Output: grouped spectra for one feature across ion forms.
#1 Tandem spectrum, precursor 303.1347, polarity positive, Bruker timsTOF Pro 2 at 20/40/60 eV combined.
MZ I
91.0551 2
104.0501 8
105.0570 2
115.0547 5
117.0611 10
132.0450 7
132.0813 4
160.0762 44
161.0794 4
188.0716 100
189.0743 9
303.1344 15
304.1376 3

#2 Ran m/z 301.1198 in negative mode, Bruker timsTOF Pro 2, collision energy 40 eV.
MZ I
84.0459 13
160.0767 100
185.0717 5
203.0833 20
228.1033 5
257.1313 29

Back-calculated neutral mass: 302.1274 from 303.1347 as [M+H]+; 302.1271 from 301.1198 as [M-H]-.
1. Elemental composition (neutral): C16H18N2O4
2. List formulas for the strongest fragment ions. from the [M-H]- precursor, 257.1313 C15H17N2O2-; 203.0833 C11H11N2O2-; 185.0717 C11H9N2O-; 160.0767 C10H10NO-; 84.0459 C4H6NO-
3. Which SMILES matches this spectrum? O=C(O)C1CCN(C(=O)c2cccc(N3CCCC3=O)c2)C1
